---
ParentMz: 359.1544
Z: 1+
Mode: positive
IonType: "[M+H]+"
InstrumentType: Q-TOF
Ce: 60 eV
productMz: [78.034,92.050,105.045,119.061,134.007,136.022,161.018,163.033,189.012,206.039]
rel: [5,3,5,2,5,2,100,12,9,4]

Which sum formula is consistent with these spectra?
C18H22N4O2S
Molecular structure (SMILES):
CC(C)(C)C1NC(=O)CCC1NC(=O)c1cnc(-c2ccccn2)s1
